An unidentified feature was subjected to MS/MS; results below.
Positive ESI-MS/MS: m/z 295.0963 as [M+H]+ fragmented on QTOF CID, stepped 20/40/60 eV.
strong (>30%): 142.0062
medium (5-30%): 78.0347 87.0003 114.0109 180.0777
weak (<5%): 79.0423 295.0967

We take [M+H]+, so the intact neutral weighs 295.0963 - 1.0073 = 294.0890 Da.
Elemental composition C13H15ClN4O2 (+2.3 ppm, RDBE 8), picked from 47 formulas within 10 ppm.
The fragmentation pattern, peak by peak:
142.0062 C6H5ClNO+, loss of C7H11N3O
114.0109 C5H5ClN+, loss of C8H11N3O2
78.0347 C5H4N+, loss of C8H12ClN3O2
Formula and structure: C13H15ClN4O2; C(=O)(c1cc(Cl)cn1C)N1CCC(c2nc(C)no2)C1
